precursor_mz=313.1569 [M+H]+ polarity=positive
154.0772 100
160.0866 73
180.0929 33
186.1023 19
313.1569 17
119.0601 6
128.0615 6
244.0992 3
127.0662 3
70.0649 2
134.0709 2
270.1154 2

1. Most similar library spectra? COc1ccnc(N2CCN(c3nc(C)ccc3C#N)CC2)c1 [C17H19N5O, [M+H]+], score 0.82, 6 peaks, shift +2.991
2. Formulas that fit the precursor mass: C9H25N6O2PS (-0.3 ppm), C16H17FN6 (-0.8 ppm), C13H26FO5P (-1.8 ppm), C15H27ClF2S (+2.0 ppm), C13H23F3N2OS (+4.2 ppm); 19 CHNOPSFCl formulas within 5 ppm
3. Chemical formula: C16H17FN6
4. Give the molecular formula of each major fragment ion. 186.1023 C11H12N3+; 180.0929 C9H11FN3+; 160.0866 C9H10N3+; 154.0772 C7H9FN3+; 128.0615 C5H7FN3+; 119.0601 C7H7N2+
5. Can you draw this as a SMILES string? Cc1ncnc(N2CCN(c3nc4ccccc4[nH]3)CC2)c1F
6. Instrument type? Orbitrap ID-X
7. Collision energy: NCE 45
